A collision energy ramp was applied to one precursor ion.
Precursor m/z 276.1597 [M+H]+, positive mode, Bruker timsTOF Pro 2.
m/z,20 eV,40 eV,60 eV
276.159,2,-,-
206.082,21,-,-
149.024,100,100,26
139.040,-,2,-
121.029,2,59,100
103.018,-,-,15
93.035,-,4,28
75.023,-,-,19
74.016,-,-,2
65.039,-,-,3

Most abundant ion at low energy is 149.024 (C8H5O3+); at high energy it is 121.029 (C7H5O2+).
{"fragments": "206.082 C11H12NO3+, 149.024 C8H5O3+, 121.029 C7H5O2+, 103.018 C7H3O+, 93.035 C6H5O+, 75.023 C6H3+", "formula": "C16H21NO3", "name": "3-[cyclopropyl(3-methylbutan-2-yl)carbamoyl]benzoic acid", "smiles": "CC(C)C(C)N(C(=O)c1cccc(C(=O)O)c1)C1CC1"}
